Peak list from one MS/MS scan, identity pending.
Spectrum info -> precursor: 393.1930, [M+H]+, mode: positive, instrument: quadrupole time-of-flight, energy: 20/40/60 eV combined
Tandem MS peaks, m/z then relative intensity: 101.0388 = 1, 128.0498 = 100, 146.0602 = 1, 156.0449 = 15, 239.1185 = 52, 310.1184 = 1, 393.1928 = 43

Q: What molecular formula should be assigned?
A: C22H24N4O3
Q: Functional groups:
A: amide, benzene ring, pyridine, piperidine
Q: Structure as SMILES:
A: c1ccc2ccc(C(=O)N3CCCCC3c3nnc(C4CCOCC4)o3)nc2c1
